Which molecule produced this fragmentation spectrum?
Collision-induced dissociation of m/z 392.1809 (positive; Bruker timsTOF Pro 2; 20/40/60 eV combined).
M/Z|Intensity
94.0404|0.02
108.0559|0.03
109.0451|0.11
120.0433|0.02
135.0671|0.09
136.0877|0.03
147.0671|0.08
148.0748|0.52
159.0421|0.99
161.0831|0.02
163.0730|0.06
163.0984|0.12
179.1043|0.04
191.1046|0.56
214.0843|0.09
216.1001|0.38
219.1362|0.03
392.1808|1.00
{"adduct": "[M+H]+", "formula": "C18H20F3N7", "smiles": "n1cnc(N2CCCN(Cc3ccc(C(F)(F)F)cc3)CC2)c2nnn(C)c12", "name": "1-{3-methyl-3H-[1,2,3]triazolo[4,5-d]pyrimidin-7-yl}-4-{[4-(trifluoromethyl)phenyl]methyl}-1,4-diazepane"}
